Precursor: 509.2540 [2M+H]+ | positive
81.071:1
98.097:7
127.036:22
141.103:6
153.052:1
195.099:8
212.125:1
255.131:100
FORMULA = C13H16F2N2O
FRAGMENTS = 255.131 C13H17F2N2O+, 127.036 C7H5F2+, 98.097 C6H12N+
SMILES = Fc1cc(F)ccc1C1(CNC(N)=O)CCCC1
INSTRUMENT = Bruker timsTOF Pro 2
COLLISION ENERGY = 40 eV
CCS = 217.3
